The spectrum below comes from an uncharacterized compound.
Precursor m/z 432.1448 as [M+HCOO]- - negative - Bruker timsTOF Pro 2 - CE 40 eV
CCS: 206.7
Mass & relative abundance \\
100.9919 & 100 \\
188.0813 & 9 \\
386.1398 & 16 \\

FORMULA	C19H22ClN5O2
SMILES	Cc1nc2ccc(C(=O)NC3CC(Cn4cc(Cl)cn4)CC3O)cc2n1C
